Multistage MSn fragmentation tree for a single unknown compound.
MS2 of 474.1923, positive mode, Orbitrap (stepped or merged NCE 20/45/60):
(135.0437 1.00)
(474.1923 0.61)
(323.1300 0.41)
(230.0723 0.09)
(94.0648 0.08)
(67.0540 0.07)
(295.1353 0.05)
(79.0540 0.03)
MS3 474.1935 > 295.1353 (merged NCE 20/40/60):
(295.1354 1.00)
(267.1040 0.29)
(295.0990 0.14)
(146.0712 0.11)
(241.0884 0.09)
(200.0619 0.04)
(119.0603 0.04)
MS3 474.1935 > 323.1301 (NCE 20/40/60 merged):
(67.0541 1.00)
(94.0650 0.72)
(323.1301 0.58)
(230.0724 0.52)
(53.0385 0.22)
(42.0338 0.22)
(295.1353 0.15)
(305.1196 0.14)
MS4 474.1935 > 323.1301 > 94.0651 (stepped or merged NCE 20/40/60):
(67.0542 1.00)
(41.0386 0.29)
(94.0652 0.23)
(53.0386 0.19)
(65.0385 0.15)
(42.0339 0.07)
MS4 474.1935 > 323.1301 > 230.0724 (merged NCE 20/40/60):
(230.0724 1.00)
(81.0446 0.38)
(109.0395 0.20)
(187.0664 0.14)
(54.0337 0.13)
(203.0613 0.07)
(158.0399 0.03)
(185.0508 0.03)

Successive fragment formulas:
C26H25FN5O3+ -(C9H9NO3)-> C17H16FN4+
C26H25FN5O3+ -(C8H9NO2)-> C18H16FN4O+ -(C12H8FN3O)-> C6H8N+
{"adduct": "[M+H]+", "formula": "C26H24FN5O3", "smiles": "O=C(NCc1ccc2c(c1)OCO2)C1CCCN(c2nccn3nc(-c4ccc(F)cc4)cc23)C1", "name": "N-[(2H-1,3-BENZODIOXOL-5-YL)METHYL]-1-[2-(4-FLUOROPHENYL)PYRAZOLO[1,5-A]PYRAZIN-4-YL]PIPERIDINE-3-CARBOXAMIDE"}
